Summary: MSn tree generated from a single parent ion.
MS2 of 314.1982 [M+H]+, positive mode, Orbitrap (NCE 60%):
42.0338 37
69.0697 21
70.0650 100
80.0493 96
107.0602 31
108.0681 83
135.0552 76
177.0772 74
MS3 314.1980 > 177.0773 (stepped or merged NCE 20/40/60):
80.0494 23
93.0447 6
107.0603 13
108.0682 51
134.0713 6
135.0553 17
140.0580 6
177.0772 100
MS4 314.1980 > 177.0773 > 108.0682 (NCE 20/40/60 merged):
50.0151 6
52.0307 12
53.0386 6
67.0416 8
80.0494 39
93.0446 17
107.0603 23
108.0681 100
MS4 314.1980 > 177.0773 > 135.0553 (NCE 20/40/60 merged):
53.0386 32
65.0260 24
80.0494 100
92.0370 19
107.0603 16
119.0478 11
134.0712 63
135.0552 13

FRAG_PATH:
C17H24N5O+ -(C9H15N)-> C8H9N4O+ -(C2HN2O)-> C6H8N2+
C17H24N5O+ -(C9H15N)-> C8H9N4O+ -(CH2N2)-> C7H7N2O+
1. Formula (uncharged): C17H23N5O
2. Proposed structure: CN(c1cc(-c2nc(C3(N)CCC3)no2)ccn1)C1CCCC1
